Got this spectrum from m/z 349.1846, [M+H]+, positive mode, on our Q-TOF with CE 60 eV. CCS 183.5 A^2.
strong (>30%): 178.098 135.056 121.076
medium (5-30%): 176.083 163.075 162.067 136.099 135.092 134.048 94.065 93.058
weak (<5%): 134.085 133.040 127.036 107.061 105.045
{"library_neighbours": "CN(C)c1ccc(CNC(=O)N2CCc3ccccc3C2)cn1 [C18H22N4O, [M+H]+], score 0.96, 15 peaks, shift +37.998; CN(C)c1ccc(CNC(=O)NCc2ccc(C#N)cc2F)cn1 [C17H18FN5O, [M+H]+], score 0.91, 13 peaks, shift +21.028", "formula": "C18H22F2N4O", "fragments": "178.098 C9H12N3O+, 176.083 C9H10N3O+, 163.075 C8H9N3O+, 162.067 C8H8N3O+, 136.099 C8H12N2+, 135.056 C7H7N2O+, 134.048 C7H6N2O+, 121.076 C7H9N2+", "smiles": "CCN(Cc1c(F)cccc1F)C(=O)NCc1ccc(N(C)C)nc1"}
